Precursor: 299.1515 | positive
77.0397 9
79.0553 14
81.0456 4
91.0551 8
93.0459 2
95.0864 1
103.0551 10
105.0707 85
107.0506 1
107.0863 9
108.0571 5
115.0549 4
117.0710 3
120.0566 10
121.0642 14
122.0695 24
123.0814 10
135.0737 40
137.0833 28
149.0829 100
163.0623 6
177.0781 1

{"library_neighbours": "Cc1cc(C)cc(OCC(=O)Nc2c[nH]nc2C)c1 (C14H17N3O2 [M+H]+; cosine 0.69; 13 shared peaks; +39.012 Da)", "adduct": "[M+H]+", "formula": "C16H18N4O2", "precursor_ion": "C16H19N4O2+", "diagnostic_ions": "77.0397 = phenyl", "smiles": "Cc1cc(C)cc(OCC(=O)Nc2c(C#N)c(C)nn2C)c1", "instrument": "Bruker timsTOF Pro 2", "collision_energy": "40 eV", "ccs": "178.3"}
